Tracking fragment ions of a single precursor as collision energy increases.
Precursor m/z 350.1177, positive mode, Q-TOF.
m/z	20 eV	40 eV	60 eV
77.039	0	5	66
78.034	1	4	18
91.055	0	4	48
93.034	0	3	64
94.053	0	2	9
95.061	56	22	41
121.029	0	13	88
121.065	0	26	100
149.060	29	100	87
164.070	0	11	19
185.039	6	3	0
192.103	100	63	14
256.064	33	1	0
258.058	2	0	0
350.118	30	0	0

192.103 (C11H14NO2+) rules the low-energy spectrum, and 121.065 (C8H9O+) rules the high-energy one.
1. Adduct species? [M+H]+
2. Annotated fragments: 256.064 C11H14NO4S+; 192.103 C11H14NO2+; 164.070 C9H10NO2+; 149.060 C9H9O2+; 121.065 C8H9O+; 121.029 C7H5O2+; 95.061 C5H7N2+; 93.034 C6H5O+
3. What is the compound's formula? C16H19N3O4S
4. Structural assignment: CCOc1cccc(C(=O)NCCS(=O)(=O)Nc2ccccn2)c1
